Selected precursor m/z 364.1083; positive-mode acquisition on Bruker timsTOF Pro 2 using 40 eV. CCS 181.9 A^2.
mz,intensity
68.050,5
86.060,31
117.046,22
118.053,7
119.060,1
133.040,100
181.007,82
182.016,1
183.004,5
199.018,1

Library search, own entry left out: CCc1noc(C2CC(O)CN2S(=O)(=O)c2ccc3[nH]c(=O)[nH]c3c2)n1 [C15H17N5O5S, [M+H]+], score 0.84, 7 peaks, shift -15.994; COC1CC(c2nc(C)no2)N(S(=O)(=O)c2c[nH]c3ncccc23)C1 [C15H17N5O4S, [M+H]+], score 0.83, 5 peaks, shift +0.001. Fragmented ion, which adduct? [M+H]+. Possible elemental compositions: C15H17N5O4S (+2.5 ppm), C13H19F5NO3P (-3.4 ppm), C16H10FN9O (+4.9 ppm), C12H21N5O4S2 (-6.8 ppm); 109 CHNOPSFCl formulas within 10 ppm. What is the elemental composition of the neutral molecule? C15H17N5O4S. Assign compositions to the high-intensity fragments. 181.007 C7H5N2O2S+; 133.040 C7H5N2O+; 118.053 C7H6N2+; 117.046 C7H5N2+; 86.060 C4H8NO+; 68.050 C4H6N+. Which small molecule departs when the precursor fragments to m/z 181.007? C8H13N3O2. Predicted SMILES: n1cccc2c(S(=O)(=O)N3CC(O)CC3c3nc(CC)no3)c[nH]c12. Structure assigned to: (3S,5R)-5-(3-ethyl-1,2,4-oxadiazol-5-yl)-1-{1H-pyrrolo[2,3-b]pyridine-3-sulfonyl}pyrrolidin-3-ol.
